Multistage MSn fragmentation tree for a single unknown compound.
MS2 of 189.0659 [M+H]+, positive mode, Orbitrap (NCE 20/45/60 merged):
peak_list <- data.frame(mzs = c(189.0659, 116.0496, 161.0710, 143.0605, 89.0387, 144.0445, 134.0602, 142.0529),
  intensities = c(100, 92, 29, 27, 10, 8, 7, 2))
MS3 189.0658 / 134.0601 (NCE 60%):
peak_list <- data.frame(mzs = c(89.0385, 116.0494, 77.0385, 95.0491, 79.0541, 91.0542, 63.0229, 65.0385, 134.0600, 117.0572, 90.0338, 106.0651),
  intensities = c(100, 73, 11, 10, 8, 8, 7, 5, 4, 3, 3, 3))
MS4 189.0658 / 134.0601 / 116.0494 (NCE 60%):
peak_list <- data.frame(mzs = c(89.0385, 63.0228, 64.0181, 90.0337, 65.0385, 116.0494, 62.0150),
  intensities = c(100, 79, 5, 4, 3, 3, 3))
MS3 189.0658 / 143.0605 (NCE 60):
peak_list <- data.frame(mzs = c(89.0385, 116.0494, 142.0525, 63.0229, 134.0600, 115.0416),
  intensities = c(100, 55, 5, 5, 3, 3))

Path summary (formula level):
C10H9N2O2+, minus C2HNO gives C8H8NO+, minus H2O gives C8H6N+
C10H9N2O2+, minus CH2O2 gives C9H7N2+
{"formula": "C10H8N2O2", "smiles": "Nc1c(C(=O)O)ncc2ccccc12", "name": "4-aminoisoquinoline-3-carboxylic acid"}
